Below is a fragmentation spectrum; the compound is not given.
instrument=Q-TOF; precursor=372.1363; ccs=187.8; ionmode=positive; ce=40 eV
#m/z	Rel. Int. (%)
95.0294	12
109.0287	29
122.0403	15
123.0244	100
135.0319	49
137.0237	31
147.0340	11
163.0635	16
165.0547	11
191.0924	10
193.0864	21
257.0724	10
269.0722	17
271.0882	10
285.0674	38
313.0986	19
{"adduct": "[M+H]+", "formula": "C19H18FN3O4", "rdbe": "12", "smiles": "CCOc1ccc(-c2nonc2NC(=O)c2ccccc2F)cc1OCC"}
